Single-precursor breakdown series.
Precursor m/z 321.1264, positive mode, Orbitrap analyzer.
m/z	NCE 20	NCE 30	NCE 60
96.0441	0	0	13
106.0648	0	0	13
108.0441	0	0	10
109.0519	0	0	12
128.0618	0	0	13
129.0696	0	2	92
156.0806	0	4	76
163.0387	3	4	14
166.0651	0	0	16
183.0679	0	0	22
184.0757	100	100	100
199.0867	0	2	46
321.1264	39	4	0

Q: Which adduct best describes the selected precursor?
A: [M+H]+
Q: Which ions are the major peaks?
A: 199.0867 C12H11N2O+; 184.0757 C12H10NO+; 183.0679 C12H9NO+; 166.0651 C12H8N+; 156.0806 C11H10N+; 109.0519 C6H7NO+; 108.0441 C6H6NO+; 106.0648 C7H8N+
Q: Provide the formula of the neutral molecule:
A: C16H20N2O3S
Q: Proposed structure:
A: CCCS(=O)(=O)N(C)Cc1cccnc1Oc1ccccc1
Q: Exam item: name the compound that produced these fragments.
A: N-METHYL-N-[(2-PHENOXYPYRIDIN-3-YL)METHYL]PROPANE-1-SULFONAMIDE
